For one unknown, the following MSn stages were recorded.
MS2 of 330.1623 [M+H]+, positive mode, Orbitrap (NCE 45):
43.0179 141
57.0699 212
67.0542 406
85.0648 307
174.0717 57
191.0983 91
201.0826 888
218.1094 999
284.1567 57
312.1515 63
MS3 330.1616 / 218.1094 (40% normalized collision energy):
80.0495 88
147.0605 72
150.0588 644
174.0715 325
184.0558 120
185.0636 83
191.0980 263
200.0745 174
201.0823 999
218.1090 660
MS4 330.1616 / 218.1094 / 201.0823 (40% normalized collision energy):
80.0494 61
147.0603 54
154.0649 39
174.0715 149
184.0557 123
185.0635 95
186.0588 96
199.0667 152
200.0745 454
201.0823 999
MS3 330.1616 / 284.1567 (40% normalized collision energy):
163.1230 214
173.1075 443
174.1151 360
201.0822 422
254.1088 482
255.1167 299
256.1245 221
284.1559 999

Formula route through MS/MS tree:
C18H21FN3O2+, minus C6H8O2 gives C12H13FN3+, minus H3N gives C12H10FN2+
C18H21FN3O2+, minus CH2O2 gives C17H19FN3+
- Formula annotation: C18H20FN3O2
- Putative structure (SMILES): O=C(Nc1nn(-c2ccc(F)cc2)c2c1CCC2)C1CCOCC1
